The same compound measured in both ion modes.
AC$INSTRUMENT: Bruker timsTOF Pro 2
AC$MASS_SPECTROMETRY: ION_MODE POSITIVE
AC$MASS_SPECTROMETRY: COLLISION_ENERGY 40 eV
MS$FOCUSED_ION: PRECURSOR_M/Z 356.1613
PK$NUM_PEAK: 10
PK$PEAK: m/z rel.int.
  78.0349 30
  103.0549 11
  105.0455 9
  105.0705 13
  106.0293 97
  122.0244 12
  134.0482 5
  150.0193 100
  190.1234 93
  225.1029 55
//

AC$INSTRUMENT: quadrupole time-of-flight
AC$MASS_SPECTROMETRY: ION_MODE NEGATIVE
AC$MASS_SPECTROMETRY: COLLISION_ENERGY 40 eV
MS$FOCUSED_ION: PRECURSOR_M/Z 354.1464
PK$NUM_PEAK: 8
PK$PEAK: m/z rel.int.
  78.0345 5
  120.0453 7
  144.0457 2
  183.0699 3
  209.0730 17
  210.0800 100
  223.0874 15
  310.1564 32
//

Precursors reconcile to 355.1540 from 356.1613 as [M+H]+; 355.1537 from 354.1464 as [M-H]-.
Question: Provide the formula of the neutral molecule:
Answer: C19H21N3O4
Question: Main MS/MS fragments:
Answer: from the [M+H]+ precursor, 225.1029 C14H13N2O+; 190.1234 C12H16NO+; 150.0193 C7H4NO3+; 106.0293 C6H4NO+; 78.0349 C5H4N+
Question: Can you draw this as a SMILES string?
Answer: c1nc(C(=O)O)ccc1C(=O)NC(CN1CCOCC1)c1ccccc1
Question: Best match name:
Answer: 5-{[2-(morpholin-4-yl)-1-phenylethyl]carbamoyl}pyridine-2-carboxylic acid
